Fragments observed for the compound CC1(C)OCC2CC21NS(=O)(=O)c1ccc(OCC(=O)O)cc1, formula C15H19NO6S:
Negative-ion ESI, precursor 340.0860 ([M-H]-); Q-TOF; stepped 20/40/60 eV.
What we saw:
m_z = [282.0808,93.0336,108.0209,155.9888,92.0258];
rel = [100,24,20,15,14];
ion = ["C13H16NO4S-","C6H5O-","","C6H4O3S-","C6H4O-"]
